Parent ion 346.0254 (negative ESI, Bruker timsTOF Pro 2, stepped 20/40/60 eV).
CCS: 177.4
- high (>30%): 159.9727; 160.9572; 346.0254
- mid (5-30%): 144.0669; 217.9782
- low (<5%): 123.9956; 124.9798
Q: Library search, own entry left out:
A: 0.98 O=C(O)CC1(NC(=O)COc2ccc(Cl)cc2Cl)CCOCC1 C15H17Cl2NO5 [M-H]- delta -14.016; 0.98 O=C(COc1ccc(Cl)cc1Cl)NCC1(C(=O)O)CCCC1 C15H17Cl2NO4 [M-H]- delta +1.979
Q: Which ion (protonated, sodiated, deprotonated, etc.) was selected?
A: [M-H]-
Q: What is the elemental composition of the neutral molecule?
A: C14H15Cl2NO5
Q: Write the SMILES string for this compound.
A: O=C(O)CC1(NC(=O)COc2ccc(Cl)cc2Cl)CCOC1
Q: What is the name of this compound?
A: 2-{3-[2-(2,4-dichlorophenoxy)acetamido]oxolan-3-yl}acetic acid
